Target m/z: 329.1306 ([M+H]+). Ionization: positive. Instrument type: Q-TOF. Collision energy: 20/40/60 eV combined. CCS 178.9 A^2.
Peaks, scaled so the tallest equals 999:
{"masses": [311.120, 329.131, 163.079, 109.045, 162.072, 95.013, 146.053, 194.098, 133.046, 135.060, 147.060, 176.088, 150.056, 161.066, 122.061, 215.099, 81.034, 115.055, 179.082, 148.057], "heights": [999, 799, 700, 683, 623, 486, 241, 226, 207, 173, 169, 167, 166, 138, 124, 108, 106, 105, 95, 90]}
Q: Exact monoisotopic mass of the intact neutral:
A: 328.1223
Q: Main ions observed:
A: 311.120 C18H16FN2O2+, 194.098 C11H13FNO+, 163.079 C10H10FN+, 162.072 C10H9FN+, 146.053 C10H7F+, 135.060 C9H8F+, 133.046 C9H6F+, 109.045 C7H6F+
Q: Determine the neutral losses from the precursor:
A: H2O (water) to 311.120
Q: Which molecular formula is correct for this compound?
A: C18H17FN2O3
Q: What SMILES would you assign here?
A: OC1CC(c2ccc(F)cc2)N(Cc2cc(-c3ccco3)on2)C1
Q: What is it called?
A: 5-(4-fluorophenyl)-1-{[5-(furan-2-yl)-1,2-oxazol-3-yl]methyl}pyrrolidin-3-ol
